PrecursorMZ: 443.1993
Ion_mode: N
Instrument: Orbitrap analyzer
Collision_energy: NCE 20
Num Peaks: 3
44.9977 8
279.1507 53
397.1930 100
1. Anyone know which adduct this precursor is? [M+HCOO]-
2. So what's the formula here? C23H27FN2O3
3. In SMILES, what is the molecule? CC(O)(CNC(=O)C1CCCN(C(=O)Cc2ccccc2)C1)c1ccc(F)cc1
